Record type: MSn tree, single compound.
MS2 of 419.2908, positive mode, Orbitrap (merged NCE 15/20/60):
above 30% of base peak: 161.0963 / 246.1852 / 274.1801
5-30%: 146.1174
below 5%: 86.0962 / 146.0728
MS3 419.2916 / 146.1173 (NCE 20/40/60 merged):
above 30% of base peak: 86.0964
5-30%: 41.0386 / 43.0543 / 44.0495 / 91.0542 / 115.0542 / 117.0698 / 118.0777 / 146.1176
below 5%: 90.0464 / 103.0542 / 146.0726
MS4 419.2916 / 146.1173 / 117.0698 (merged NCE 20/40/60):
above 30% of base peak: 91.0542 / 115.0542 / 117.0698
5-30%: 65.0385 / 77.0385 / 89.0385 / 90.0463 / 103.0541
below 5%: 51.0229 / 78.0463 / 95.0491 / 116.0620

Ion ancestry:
C24H39N2O4+, minus C17H23NO2 gives C7H16NO2+
ADDUCT	[M+H]+
FORMULA	C24H38N2O4
SMILES	COC(=O)C(CC(C)C)NC(=O)C(CC(C)C)NC(=O)c1ccc(C(C)(C)C)cc1
